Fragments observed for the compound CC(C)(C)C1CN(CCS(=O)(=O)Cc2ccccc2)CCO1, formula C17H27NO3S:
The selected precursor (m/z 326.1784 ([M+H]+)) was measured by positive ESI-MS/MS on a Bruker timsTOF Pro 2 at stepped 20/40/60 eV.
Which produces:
86.060	57	C4H8NO+
91.055	657	C7H7+
100.076	63	C5H10NO+
156.139	72	C9H18NO+
226.090	24	C11H16NO2S+
256.101	228	C12H18NO3S+
270.116	42	C13H20NO3S+
326.179	999	C17H28NO3S+
